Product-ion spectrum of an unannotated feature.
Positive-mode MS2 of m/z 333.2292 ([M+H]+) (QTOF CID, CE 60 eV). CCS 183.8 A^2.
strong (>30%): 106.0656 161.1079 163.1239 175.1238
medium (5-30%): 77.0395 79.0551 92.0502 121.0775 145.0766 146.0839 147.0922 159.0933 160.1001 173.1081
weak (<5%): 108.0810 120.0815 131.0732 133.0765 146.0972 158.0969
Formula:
C18H28N4O2
Proposed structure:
Cc1ccc(CNC(=O)NCC2CCC(O)C2)c(N2CCCC2)n1
What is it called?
3-[(3-hydroxycyclopentyl)methyl]-1-{[6-methyl-2-(pyrrolidin-1-yl)pyridin-3-yl]methyl}urea
